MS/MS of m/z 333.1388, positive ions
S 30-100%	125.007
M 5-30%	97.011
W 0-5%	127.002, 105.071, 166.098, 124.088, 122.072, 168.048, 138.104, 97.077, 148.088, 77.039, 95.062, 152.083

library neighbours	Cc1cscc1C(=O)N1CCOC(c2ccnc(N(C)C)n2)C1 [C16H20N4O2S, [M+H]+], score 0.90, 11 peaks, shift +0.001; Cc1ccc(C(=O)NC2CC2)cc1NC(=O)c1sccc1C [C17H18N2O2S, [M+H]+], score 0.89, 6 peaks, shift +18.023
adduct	[M+H]+
formula	C16H20N4O2S
fragments	166.098 C8H12N3O+, 125.007 C6H5OS+, 124.088 C6H10N3+, 122.072 C6H8N3+, 97.011 C5H5S+
smiles	Cc1ccc(C(=O)N2CCOC(c3ccnc(N(C)C)n3)C2)s1
instrument	Bruker timsTOF Pro 2
collision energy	60 eV
ccs	179.5
